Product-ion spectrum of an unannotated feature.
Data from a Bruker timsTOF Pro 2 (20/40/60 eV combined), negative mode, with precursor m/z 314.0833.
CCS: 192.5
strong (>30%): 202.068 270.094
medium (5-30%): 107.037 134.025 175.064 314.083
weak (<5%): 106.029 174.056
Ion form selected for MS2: [M-H]-. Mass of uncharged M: 315.0907. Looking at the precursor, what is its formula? C17H13FNO4-. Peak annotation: 270.094 C16H13FNO2-; 202.068 C12H9FNO-; 134.025 C7H4NO2-. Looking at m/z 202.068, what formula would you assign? C12H9FNO-. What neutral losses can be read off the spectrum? CO2 (carbon dioxide) to 270.094. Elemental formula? C17H14FNO4. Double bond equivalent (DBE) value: 11. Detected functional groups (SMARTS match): carboxylic acid; amide; benzene ring; aryl fluoride. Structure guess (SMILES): O=C(O)C1(C(=O)Nc2ccc(Oc3cccc(F)c3)cc2)CC1.
